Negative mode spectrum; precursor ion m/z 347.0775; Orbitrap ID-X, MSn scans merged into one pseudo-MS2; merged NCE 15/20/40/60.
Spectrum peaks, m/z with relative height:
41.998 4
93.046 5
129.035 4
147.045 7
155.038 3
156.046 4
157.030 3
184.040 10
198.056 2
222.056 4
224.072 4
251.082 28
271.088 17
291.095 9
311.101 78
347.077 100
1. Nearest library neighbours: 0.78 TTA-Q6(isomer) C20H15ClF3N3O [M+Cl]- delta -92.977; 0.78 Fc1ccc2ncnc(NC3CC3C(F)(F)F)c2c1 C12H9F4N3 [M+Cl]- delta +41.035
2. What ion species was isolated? [M+Cl]-
3. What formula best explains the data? C15H15F3N2O2
4. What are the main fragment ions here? 311.101 C15H14F3N2O2-; 291.095 C15H13F2N2O2-; 271.088 C15H12FN2O2-
5. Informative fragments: 41.998 = cyanate
6. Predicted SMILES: N#CCCCNC(=O)C1Cc2ccccc2OC1C(F)(F)F
